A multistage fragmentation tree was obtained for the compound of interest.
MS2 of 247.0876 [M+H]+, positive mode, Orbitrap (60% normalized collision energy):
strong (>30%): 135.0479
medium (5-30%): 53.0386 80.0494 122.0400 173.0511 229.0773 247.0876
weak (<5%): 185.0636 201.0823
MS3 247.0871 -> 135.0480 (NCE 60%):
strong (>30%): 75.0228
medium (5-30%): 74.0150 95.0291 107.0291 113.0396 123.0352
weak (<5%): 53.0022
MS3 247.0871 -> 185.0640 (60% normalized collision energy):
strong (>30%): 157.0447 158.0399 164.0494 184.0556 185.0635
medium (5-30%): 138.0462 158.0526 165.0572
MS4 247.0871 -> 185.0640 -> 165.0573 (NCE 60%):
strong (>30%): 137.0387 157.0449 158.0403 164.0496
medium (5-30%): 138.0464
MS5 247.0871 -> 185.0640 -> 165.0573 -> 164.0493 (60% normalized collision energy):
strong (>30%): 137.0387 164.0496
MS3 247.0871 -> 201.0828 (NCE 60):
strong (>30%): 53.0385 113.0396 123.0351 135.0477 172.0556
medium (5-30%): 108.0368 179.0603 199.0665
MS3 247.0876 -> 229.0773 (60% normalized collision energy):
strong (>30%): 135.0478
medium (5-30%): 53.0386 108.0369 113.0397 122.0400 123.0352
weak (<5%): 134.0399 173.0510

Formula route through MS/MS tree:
C13H12FN2O2+ -(CH4NO2)-> C12H8FN+ -(FH)-> C12H7N+ -(H)-> C12H6N+
C13H12FN2O2+ -(CH2O2)-> C12H10FN2+
C13H12FN2O2+ -(H2O)-> C13H10FN2O+
{"formula": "C13H11FN2O2", "name": "1-(2-fluorophenyl)-1H,4H,5H,6H-cyclopenta[c]pyrazole-3-carboxylic acid", "smiles": "O=C(O)c1nn(-c2ccccc2F)c2c1CCC2"}
